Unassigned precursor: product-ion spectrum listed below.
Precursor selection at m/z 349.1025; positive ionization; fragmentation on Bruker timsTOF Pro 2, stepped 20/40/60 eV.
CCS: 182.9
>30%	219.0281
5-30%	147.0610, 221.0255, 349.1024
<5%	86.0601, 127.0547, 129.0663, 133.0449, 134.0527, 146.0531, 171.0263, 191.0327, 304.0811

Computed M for [M+H]+: 349.1025 - 1.0073 = 348.0952
My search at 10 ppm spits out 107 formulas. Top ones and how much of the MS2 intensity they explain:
C10H17N6O6P +1.4 ppm, 99%
C8H19F2N6O3PS +2.1 ppm, 100%
C17H17FN2O3S +2.4 ppm, 100%
Both C17H17FN2O3S and C8H19F2N6O3PS account for the product ions equally. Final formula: C17H17FN2O3S (+2.4 ppm, RDBE 10).
Fragments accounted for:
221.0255 C11H9O3S+, loss of C6H9FN2
219.0281 C12H8FOS+, loss of C5H10N2O2
Parts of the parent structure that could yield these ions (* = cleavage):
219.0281 *C(=O)c1cc(-c2ccc(F)cc2)c(C)s1
Solution: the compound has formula C17H17FN2O3S and SMILES Cc1sc(C(=O)N2CCOC(C(N)=O)C2)cc1-c1ccc(F)cc1.
